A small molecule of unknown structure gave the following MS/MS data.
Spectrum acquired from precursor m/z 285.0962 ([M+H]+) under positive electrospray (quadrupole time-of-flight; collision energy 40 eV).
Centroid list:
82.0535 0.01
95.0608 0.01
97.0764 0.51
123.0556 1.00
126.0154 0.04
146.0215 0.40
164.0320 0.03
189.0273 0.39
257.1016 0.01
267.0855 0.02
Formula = C12H11F3N4O
Groups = amide, pyridine, pyrazole, trifluoromethyl
Smiles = Cc1cc(C(=O)Nc2cc(C(F)(F)F)ccn2)n(C)n1
